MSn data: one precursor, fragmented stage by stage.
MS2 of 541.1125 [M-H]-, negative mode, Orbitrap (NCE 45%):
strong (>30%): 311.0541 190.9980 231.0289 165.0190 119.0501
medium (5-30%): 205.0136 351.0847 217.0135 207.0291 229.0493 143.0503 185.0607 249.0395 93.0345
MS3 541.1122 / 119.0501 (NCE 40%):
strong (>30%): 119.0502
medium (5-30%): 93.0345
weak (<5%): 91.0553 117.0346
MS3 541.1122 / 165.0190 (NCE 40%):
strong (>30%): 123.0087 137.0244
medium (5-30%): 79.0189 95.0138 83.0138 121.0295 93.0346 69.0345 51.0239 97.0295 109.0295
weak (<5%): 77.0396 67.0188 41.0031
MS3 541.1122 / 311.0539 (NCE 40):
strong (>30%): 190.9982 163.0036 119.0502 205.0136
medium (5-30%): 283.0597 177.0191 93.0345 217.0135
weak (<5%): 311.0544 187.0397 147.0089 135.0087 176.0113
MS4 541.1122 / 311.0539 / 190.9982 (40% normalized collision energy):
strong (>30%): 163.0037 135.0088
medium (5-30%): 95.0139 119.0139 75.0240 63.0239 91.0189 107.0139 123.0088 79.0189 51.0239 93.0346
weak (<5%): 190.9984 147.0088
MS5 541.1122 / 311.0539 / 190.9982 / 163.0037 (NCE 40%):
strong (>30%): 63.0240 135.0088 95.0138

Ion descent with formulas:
C30H21O10-, minus C22H14O9 gives C8H7O-
C30H21O10-, minus C22H16O6 gives C8H5O4-
C30H21O10-, minus C13H10O4 gives C17H11O6-
Formula	C30H22O10
Np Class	Shikimates and Phenylpropanoids / Flavonoids
Smiles	O=C1CC(c2ccc(O)cc2)Oc2cc(O)c(-c3c(O)cc(O)c4c3OC(c3ccc(O)cc3)CC4=O)c(O)c21
Name	Rhusflavone
Main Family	Anacardiaceae
